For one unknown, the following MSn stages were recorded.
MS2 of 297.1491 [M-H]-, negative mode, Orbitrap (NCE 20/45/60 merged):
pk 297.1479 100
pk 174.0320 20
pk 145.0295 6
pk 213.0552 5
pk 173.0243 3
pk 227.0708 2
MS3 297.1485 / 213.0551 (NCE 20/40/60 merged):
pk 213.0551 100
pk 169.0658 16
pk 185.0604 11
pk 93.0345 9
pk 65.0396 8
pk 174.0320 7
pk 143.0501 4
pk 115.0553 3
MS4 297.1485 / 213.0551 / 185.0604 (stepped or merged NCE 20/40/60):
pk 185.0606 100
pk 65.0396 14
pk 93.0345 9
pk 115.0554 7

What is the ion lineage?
C19H21O3-, minus C6H12 gives C13H9O3-, minus CO gives C12H9O2-
{"formula": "C19H22O3", "class": "Terpene lactones", "smiles": "CC(C)=CCCC(C)=CCc1c(O)ccc2ccc(=O)oc12", "name": "8-geranylumbelliferone", "main_family": "Rutaceae"}
